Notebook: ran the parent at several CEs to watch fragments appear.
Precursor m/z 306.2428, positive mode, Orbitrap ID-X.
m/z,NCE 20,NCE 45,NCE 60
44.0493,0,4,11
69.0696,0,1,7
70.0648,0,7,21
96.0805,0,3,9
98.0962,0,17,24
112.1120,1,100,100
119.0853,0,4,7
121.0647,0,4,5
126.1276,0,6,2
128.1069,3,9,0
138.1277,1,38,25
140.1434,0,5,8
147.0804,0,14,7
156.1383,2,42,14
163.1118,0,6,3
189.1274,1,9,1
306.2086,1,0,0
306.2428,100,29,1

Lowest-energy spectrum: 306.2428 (C19H32NO2+) on top. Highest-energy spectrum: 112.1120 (C7H14N+) on top.
Adduct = [M+H]+
Formula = C19H31NO2
Smiles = Cc1ccc(C(C)C)c(OCC(O)CN2CCC(C)CC2)c1
